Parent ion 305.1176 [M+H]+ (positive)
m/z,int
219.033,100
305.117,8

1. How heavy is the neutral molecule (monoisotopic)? 304.1091
2. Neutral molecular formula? C15H17ClN4O
3. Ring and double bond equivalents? 9
4. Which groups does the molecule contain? amide; secondary amine; benzene ring; piperazine; pyrazole; aryl chloride
5. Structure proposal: Cc1c(C(=O)N2CCNCC2)cnn1-c1ccccc1Cl
6. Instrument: Bruker timsTOF Pro 2
7. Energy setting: 20 eV
8. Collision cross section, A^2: 170.1
